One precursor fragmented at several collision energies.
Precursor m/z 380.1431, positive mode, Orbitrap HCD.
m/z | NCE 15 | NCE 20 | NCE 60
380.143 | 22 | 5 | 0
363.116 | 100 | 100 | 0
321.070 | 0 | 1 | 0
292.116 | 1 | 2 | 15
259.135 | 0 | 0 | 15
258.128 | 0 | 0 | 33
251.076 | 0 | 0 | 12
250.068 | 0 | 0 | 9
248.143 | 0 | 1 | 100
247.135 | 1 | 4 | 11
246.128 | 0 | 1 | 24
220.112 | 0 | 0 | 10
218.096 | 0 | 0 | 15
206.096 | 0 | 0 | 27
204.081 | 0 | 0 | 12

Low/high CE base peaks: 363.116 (C21H19N2O2S+) / 248.143 (C18H18N+).
Question: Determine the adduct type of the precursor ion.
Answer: [M+H]+
Question: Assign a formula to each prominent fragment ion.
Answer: 363.116 C21H19N2O2S+, 292.116 C19H18NS+, 259.135 C19H17N+, 258.128 C19H16N+, 251.076 C16H13NS+, 248.143 C18H18N+, 247.135 C18H17N+, 246.128 C18H16N+
Question: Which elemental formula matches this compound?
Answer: C21H21N3O2S
Question: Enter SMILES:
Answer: NC1CCCN(c2c(C=C3SC(=O)NC3=O)cccc2-c2ccccc2)C1
